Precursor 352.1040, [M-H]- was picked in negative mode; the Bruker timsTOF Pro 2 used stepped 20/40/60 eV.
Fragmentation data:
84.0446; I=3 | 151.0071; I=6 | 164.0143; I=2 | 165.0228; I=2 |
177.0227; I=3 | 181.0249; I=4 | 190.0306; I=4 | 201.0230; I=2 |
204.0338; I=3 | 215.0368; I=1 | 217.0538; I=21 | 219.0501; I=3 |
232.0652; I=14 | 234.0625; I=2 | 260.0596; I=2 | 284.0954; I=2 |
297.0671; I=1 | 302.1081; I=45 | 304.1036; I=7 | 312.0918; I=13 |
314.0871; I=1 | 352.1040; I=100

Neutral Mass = 353.1106
Precursor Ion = C17H17ClF2N3O-
Fragments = 312.0918 C17H15ClN3O-; 302.1081 C16H17ClN3O-; 232.0652 C12H11ClN3-; 217.0538 C12H10ClN2-; 151.0071 C7H4ClN2-
Formula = C17H18ClF2N3O
Rdbe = 9
Groups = amide, benzene ring, piperidine, imidazole, aryl chloride
Smiles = CC1(C(=O)N2CCCCC2c2nc3cc(Cl)ccc3[nH]2)CC1(F)F
